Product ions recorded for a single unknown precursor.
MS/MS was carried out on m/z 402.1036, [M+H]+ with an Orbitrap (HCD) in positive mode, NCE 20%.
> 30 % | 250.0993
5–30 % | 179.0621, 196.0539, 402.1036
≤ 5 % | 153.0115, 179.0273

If [M+H]+ is correct, the neutral compound is 402.1036 - 1.0073 = 401.0963 Da.
Mass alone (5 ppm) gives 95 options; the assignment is C20H20ClN3O2S, error -0.4 ppm, RDBE 12.
Fragment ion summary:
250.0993 C14H17ClNO+, loss of C6H4N2OS
196.0539 C8H10N3OS+, loss of C12H11ClO
179.0621 C11H12Cl+, loss of C9H9N3O2S
179.0273 C8H7N2OS+, loss of C12H14ClNO
Annotated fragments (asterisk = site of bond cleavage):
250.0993 *CCNC(=O)C1(c2ccc(Cl)cc2)CCCC1
196.0539 *NCCn1cnc2ccsc2c1=O
179.0621 *C1(c2ccc(Cl)cc2)CCCC1
179.0273 *CCn1cnc2ccsc2c1=O
This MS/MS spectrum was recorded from O=C(NCCn1cnc2ccsc2c1=O)C1(c2ccc(Cl)cc2)CCCC1, which has the formula C20H20ClN3O2S.
